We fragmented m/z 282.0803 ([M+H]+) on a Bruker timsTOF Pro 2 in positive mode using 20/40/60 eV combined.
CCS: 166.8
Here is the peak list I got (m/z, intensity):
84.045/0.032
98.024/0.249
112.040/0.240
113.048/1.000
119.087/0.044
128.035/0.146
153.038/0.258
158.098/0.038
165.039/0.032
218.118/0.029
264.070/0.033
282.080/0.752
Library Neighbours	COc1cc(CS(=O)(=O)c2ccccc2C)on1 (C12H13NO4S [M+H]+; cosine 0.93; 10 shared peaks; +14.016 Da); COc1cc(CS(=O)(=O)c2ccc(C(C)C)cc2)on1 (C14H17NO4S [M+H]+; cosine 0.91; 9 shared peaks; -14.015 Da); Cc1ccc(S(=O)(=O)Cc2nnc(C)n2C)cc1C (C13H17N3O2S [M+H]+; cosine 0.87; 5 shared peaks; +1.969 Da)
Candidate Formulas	C13H15NO4S (+3.0 ppm), C16H12ClN3 (+3.7 ppm), C10H14ClF2N3O2 (-4.4 ppm), C9H15NO9 (-5.9 ppm), C8H13F2N5O2S (-9.9 ppm); 30 CHNOPSFCl formulas within 10 ppm
Formula	C13H15NO4S
Fragments	153.038 C8H9OS+, 113.048 C5H7NO2+, 98.024 C4H4NO2+
Groups	sulfone, methoxy, benzene ring
Smiles	COc1cc(CS(=O)(=O)c2ccc(C)c(C)c2)on1
